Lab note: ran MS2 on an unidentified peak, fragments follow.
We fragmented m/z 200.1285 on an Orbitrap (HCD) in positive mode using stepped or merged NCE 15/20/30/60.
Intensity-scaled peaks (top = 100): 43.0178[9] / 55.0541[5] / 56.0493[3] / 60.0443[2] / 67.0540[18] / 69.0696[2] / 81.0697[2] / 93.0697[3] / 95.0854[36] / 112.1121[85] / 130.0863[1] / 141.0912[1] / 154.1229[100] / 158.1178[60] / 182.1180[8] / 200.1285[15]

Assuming [M+H]+, subtracting the adduct gives 200.1285 - 1.0073 = 199.1212 Da for the neutral.
No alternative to C10H17NO3 lies within 5 ppm; its error is +1.9 ppm and RDBE is 3.
Which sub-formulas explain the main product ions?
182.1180 C10H16NO2+, loss of water (H2O)
158.1178 C8H16NO2+, loss of ketene (C2H2O)
154.1229 C9H16NO+, loss of formic acid (or H2O + CO) (CH2O2)
112.1121 C7H14N+, loss of C3H4O3
95.0854 C7H11+, loss of C3H7NO3
67.0540 C5H7+, loss of C5H11NO3
43.0178 C2H3O+, loss of C8H15NO2
Record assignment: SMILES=CC(=O)NC1(C(=O)O)CCCCCC1; formula=C10H17NO3
